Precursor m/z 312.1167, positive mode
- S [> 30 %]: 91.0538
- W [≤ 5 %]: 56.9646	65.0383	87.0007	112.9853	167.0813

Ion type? [M+H-H2O]+
Mass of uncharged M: 329.1198
Formulas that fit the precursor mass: C17H19N3O2S (+0.6 ppm), C12H22F2NO5P (-1.1 ppm), C14H17F2N3O4 (+3.9 ppm), C22H16FNO (-4.9 ppm); 27 CHNOPSFCl formulas within 5 ppm
Formula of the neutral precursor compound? C17H19N3O2S
What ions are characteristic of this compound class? 91.0538 = benzyl/tropylium
Substructures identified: amide, benzene ring
Structure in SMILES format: Cc1cccc(OCC(=O)NNC(=S)NCc2ccccc2)c1
Which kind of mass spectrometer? Orbitrap ID-X
Which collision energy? NCE 60
